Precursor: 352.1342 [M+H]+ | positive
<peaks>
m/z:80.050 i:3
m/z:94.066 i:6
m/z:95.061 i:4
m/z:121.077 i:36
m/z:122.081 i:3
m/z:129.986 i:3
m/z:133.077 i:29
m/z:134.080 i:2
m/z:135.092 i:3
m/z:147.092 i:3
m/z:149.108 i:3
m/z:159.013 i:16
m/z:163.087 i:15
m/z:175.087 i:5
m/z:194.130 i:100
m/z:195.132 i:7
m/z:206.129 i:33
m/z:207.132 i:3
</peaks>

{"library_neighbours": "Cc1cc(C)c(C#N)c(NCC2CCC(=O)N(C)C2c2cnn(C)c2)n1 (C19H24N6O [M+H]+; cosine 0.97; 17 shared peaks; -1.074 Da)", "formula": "C16H19ClFN5O", "fragments": "206.129 C11H16N3O+; 194.130 C10H16N3O+; 175.087 C10H11N2O+; 163.087 C9H11N2O+; 159.013 C6H5ClFN2+", "smiles": "CN1C(=O)CCC(CNc2ncc(Cl)cc2F)C1c1cnn(C)c1", "instrument": "Bruker timsTOF Pro 2", "collision_energy": "stepped 20/40/60 eV", "ccs": "179.5"}
